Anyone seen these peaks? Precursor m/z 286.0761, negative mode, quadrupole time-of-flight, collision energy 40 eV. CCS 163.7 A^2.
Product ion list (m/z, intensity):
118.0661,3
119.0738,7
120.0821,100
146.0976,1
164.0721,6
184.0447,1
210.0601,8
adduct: [M-H]-
neutral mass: 287.0827
precursor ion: C12H16NO5S-
fragments: 210.0601 C10H12NO2S-; 164.0721 C9H10NO2-; 120.0821 C8H10N-; 119.0738 C8H9N-
formula: C12H17NO5S
rdbe: 5
groups: carboxylic acid; methoxy; aniline nitrogen; sulfonamide; benzene ring
smiles: COCCS(=O)(=O)Nc1cc(C)c(C)cc1C(=O)O
